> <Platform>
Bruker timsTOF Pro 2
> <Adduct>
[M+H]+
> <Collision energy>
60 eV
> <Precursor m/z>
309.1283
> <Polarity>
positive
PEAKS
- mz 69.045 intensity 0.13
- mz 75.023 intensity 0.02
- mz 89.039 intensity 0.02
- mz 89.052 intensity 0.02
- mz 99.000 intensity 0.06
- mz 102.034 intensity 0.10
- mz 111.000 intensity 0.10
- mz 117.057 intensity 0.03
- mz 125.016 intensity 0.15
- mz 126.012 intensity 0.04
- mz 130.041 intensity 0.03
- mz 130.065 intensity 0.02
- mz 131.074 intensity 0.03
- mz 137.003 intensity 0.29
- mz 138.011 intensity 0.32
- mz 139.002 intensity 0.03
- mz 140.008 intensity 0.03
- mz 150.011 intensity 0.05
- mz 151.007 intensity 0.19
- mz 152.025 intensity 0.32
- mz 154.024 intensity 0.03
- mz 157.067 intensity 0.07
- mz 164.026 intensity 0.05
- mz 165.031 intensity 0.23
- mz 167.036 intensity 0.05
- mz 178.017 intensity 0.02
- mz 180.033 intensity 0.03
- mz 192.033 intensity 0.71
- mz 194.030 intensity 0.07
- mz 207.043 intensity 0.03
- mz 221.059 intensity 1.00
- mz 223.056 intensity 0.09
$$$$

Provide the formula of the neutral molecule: C15H18ClFN4. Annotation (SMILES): Cn1c(-c2ccccc2Cl)nnc1N1CCC(C)(F)CC1.
